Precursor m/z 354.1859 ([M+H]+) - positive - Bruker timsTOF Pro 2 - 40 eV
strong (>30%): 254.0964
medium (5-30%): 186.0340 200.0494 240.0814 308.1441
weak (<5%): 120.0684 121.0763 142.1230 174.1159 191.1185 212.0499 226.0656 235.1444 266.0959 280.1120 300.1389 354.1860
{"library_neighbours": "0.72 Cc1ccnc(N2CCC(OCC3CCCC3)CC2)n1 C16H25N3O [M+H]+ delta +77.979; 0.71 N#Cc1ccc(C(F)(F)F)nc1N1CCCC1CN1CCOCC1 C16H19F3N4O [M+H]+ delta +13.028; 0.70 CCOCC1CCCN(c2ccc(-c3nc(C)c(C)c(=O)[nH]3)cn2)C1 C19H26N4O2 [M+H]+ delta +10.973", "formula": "C17H27N3O3S", "neutral_losses": "C2H6O (ethanol) to 308.1441", "rdbe": "6", "smiles": "CCOCC1CCCN(c2ccc(S(=O)(=O)NCC3CC3)cn2)C1"}
